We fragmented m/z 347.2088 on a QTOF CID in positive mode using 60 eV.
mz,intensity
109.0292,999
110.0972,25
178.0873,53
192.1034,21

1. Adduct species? [M+H]+
2. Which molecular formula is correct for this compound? C18H26N4O3
3. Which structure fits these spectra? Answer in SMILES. Cc1occc1C(=O)NC1CCN(C(C)c2nc(C(C)C)no2)CC1
